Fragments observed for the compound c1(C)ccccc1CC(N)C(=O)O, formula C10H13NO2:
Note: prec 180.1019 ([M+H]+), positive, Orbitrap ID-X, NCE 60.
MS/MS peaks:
pk 65.039 4
pk 77.039 9 (C6H5+)
pk 79.054 6 (C6H7+)
pk 91.054 100 (C7H7+)
pk 93.070 23 (C7H9+)
pk 95.049 17
pk 103.054 3 (C8H7+)
pk 104.049 2
pk 105.070 30 (C8H9+)
pk 107.086 5 (C8H11+)
pk 115.054 97 (C9H7+)
pk 116.062 6 (C9H8+)
pk 117.070 64 (C9H9+)
pk 118.065 30 (C8H8N+)
pk 119.073 58 (C8H9N+)
pk 134.097 13 (C9H12N+)
